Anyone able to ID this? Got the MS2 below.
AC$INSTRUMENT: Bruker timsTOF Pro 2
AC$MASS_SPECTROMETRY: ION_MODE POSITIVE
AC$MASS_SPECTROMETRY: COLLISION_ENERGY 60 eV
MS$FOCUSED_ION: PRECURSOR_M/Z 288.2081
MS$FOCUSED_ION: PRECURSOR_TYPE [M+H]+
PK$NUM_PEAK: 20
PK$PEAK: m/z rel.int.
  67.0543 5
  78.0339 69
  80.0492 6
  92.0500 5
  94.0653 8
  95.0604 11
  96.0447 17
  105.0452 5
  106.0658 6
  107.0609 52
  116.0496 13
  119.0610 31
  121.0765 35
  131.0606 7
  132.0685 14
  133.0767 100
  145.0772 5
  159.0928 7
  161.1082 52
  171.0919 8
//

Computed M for [M+H]+: 288.2081 - 1.0073 = 287.2008
8 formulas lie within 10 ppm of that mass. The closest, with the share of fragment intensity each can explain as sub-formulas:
C14H26FN3O2 -0.3 ppm, 10%
C15H30NO2P -2.1 ppm, 22%
C16H30ClNO -2.7 ppm, 15%
C17H25N3O +3.7 ppm, 100%
C10H22FN9 +9.1 ppm, 52%
The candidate C17H25N3O wins on explained fragment intensity; error +3.7 ppm, RDBE 7.
Key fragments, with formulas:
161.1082 C10H13N2+, loss of C7H13NO
133.0767 C8H9N2+, loss of C9H17NO
121.0765 C7H9N2+, loss of C10H17NO
119.0610 C7H7N2+, loss of C10H19NO
107.0609 C6H7N2+, loss of C11H19NO
96.0447 C5H6NO+, loss of C12H20N2
78.0339 C5H4N+, loss of C12H22N2O
Conclusion: N-(cyclopentylmethyl)-1-(pyridin-2-yl)piperidine-3-carboxamide, C17H25N3O, O=C(NCC1CCCC1)C1CCCN(c2ccccn2)C1.
Heads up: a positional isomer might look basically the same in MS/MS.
